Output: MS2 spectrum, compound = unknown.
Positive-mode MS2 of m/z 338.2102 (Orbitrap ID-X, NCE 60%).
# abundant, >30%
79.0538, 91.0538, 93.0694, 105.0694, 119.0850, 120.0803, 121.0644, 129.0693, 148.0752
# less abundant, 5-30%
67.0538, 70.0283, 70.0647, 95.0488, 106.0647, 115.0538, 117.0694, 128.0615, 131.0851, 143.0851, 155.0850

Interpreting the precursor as [M+H]+ gives M = 338.2102 - 1.0073, i.e. 337.2029 Da.
Within 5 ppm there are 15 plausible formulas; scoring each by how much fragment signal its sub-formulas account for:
C15H24FN7O +0.9 ppm, 100%
C17H28ClN5 -1.2 ppm, 90%
C20H26F3N +3.5 ppm, 82%
C22H27NO2 -3.7 ppm, 100%
C18H23N7 +4.2 ppm, 82%
Coverage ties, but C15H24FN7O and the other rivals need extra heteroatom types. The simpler C22H27NO2 is right (-3.7 ppm; RDBE 10).
Product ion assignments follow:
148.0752 C9H10NO+, loss of C13H18O
129.0693 C10H9+, loss of C12H19NO2
121.0644 C8H9O+, loss of C14H19NO
120.0803 C8H10N+, loss of C14H18O2
119.0850 C9H11+, loss of C13H17NO2
105.0694 C8H9+, loss of C14H19NO2
93.0694 C7H9+, loss of C15H19NO2
91.0538 C7H7+, loss of C15H21NO2
79.0538 C6H7+, loss of C16H21NO2
The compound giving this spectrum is Danatrol, C22H27NO2, SMILES C#CC1(O)CCC2C3CCC4=Cc5oncc5CC4(C)C3CCC21C.
